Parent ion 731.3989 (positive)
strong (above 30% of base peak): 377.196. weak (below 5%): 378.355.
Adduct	[2M+Na]+
Formula	C20H26N4O2
Instrument	Bruker timsTOF Pro 2
Collision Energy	60 eV
Ccs	273.4
